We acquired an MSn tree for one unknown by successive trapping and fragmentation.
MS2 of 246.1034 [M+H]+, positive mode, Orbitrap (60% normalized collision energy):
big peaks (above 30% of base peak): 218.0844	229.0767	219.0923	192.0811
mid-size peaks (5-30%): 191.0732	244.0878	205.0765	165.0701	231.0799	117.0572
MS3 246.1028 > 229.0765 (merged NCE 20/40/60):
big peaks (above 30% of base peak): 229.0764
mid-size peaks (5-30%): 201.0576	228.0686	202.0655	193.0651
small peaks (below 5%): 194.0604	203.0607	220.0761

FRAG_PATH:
C16H12N3+ -(H3N)-> C16H9N2+
{"formula": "C16H11N3", "class": "Organoheterocyclic compounds > Indoles and derivatives > Indoles", "smiles": "N#CC(=Cc1cccnc1)c1c[nH]c2ccccc12", "name": "Paprotrain"}
